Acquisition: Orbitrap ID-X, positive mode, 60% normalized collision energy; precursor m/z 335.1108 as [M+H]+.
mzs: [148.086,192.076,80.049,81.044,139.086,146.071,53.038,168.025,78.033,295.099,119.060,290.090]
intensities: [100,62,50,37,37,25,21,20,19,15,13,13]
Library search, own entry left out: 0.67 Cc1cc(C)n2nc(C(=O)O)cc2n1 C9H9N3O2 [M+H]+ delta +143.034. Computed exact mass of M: 334.1041. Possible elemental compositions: C12H18F4O6 (-1.3 ppm), C16H13F3N4O (-1.9 ppm), C11H25ClFN2O2PS (-3.5 ppm); 41 CHNOPSFCl formulas within 5 ppm. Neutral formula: C16H13F3N4O.
